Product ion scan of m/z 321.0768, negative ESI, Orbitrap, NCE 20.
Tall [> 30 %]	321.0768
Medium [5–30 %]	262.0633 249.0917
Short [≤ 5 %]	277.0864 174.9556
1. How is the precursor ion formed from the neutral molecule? [M-H]-
2. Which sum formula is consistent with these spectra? C19H14O5
3. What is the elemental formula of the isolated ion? C19H13O5-
4. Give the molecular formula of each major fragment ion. 277.0864 C18H13O3-, 262.0633 C17H10O3-, 249.0917 C17H13O2-
5. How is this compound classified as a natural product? Shikimates and Phenylpropanoids > Diazotetronic acids and derivatives
6. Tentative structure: COC(=O)C(=C1OC(=O)C(c2ccccc2)=C1O)c1ccccc1
7. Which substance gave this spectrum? vulpinic acid
8. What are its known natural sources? Pulveroboletus ravenelii, Tylimanthus tenellus, among others
